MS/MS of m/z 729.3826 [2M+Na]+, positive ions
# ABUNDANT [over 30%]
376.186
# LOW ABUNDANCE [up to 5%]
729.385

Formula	C18H23N7O
Fragments	376.186 C18H23N7NaO+
Instrument	Bruker timsTOF Pro 2
Collision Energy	stepped 20/40/60 eV
Ccs	283.6
